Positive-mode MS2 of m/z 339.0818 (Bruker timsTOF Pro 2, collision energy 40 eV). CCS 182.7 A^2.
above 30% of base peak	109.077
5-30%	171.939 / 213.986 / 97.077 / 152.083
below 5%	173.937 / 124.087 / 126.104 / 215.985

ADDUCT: [M+H]+
FORMULA: C14H19BrN4O
NAME: 4-bromo-N-[(1,5-dimethyl-1H-pyrazol-4-yl)methyl]-1-(propan-2-yl)-1H-pyrrole-2-carboxamide
SMILES: Cc1c(CNC(=O)c2cc(Br)cn2C(C)C)cnn1C
